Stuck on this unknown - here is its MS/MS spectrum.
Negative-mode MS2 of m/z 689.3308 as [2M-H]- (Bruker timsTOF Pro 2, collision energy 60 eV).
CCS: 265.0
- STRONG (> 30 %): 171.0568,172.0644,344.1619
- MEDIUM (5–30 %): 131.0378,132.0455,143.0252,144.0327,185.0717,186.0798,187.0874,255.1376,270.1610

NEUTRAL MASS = 345.1689
PRECURSOR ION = C36H45N6O8-
FRAGMENTS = 344.1619 C18H22N3O4-; 270.1610 C16H20N3O-; 187.0874 C11H11N2O-; 185.0717 C11H9N2O-; 171.0568 C10H7N2O-; 143.0252 C8H3N2O-; 132.0455 C8H6NO-
FORMULA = C18H23N3O4
RDBE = 9
GROUPS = carboxylic acid; methoxy; tertiary amine; nitrile; benzene ring; piperazine
SMILES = C1CN(C2(C(=O)O)CCOC2)CCN1Cc1ccc(OC)c(C#N)c1
